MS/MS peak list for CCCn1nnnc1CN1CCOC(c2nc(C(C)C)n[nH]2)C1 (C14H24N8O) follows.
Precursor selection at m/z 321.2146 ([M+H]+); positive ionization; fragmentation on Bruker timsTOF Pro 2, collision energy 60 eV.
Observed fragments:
<data>
  <peak mz="84.0450" ab="0.05" ann="C4H6NO+"/>
  <peak mz="96.0562" ab="0.14" ann="C4H6N3+"/>
  <peak mz="98.0607" ab="0.20" ann="C5H8NO+"/>
  <peak mz="112.0874" ab="0.06" ann="C5H10N3+"/>
  <peak mz="122.0723" ab="0.31" ann="C6H8N3+"/>
  <peak mz="123.0799" ab="0.34"/>
  <peak mz="126.1035" ab="0.03" ann="C6H12N3+"/>
  <peak mz="136.0883" ab="0.05" ann="C7H10N3+"/>
  <peak mz="138.1034" ab="1.00" ann="C7H12N3+"/>
  <peak mz="146.0726" ab="0.05" ann="C8H8N3+"/>
  <peak mz="147.0787" ab="0.03"/>
  <peak mz="152.1191" ab="0.03" ann="C8H14N3+"/>
  <peak mz="165.1145" ab="0.02" ann="C8H13N4+"/>
  <peak mz="179.1298" ab="0.04" ann="C9H15N4+"/>
  <peak mz="181.1465" ab="0.09" ann="C9H17N4+"/>
</data>
